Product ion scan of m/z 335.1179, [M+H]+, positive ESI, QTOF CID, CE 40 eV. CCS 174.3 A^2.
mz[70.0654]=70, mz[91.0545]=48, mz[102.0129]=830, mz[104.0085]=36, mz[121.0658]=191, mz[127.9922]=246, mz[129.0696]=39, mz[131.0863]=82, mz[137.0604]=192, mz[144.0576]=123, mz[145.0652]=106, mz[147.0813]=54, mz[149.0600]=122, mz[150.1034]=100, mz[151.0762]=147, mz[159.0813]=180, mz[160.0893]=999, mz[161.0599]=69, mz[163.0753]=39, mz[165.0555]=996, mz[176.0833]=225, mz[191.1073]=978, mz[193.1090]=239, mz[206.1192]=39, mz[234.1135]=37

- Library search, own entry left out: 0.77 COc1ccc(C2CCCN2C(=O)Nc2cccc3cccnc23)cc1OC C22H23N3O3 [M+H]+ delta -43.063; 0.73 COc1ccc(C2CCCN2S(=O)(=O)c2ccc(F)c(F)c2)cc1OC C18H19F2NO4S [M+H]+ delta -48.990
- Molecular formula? C15H18N4O3S
- Peak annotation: 191.1073 C12H15O2+, 127.9922 C3H2N3OS+, 102.0129 C2H4N3S+
- Annotated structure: COc1ccc(C2CCCN2C(=O)Nc2nncs2)cc1OC
